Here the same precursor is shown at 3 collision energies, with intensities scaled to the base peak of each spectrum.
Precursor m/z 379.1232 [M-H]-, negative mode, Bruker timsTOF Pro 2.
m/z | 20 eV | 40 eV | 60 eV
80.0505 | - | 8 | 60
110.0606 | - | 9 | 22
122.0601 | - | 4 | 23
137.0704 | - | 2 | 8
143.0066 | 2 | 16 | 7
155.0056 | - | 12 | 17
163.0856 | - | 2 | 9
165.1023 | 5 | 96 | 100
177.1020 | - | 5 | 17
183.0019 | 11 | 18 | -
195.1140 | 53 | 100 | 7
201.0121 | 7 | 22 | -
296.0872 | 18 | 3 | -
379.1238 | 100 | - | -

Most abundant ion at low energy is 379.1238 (C19H21ClFN2O3-); at high energy it is 165.1023 (C9H13N2O-).
- Exercise: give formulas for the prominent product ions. 296.0872 C15H16ClFNO2-, 195.1140 C10H15N2O2-, 183.0019 C9H5ClFO-, 177.1020 C10H13N2O-, 165.1023 C9H13N2O-, 155.0056 C8H5ClF-, 143.0066 C7H5ClF-, 122.0601 C7H8NO-
- What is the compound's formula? C19H22ClFN2O3
- Resolved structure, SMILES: O=C(NC1CC1)C1CC2OCCC2N1C(=O)CCc1ccc(Cl)c(F)c1
